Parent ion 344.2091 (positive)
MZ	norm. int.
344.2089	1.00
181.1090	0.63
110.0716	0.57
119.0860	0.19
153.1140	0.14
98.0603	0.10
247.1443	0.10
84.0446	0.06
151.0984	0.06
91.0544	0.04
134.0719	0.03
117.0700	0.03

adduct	[M+H]+
formula	C18H25N5O2
smiles	O1CCN(CC(=O)NCCc2ccccc2C)CC1c1nc(C)n[nH]1
instrument	Bruker timsTOF Pro 2
collision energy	20/40/60 eV combined
ccs	180.2
